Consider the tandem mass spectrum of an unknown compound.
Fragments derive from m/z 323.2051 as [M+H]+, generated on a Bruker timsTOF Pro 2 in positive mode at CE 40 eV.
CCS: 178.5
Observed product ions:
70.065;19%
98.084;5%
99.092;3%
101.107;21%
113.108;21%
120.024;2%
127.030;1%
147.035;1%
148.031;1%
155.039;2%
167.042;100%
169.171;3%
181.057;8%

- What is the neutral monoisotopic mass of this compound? 322.1969
- Which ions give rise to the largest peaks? 167.042 C8H5F2N2+, 113.108 C6H13N2+, 101.107 C5H13N2+
- Neutral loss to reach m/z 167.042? C9H20N2
- Which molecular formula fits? C17H24F2N4
- Total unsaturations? 7
- functional_groups: tertiary amine; aniline nitrogen; nitrile; benzene ring; piperazine; aryl fluoride
- Can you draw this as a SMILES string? CC(C)C(CNc1c(F)cc(C#N)cc1F)N1CCN(C)CC1
- Proposed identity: 3,5-difluoro-4-{[3-methyl-2-(4-methylpiperazin-1-yl)butyl]amino}benzonitrile
